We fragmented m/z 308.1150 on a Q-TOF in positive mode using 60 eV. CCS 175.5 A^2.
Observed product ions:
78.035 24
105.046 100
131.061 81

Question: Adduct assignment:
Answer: [M+H]+
Question: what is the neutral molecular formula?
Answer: C16H13N5O2
Question: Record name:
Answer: 1-cyclopropyl-3-({imidazo[1,2-a]pyridin-2-yl}methyl)-2,4-dioxo-1,2,3,4-tetrahydropyrimidine-5-carbonitrile
Question: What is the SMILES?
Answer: N#Cc1cn(C2CC2)c(=O)n(Cc2cn3ccccc3n2)c1=O
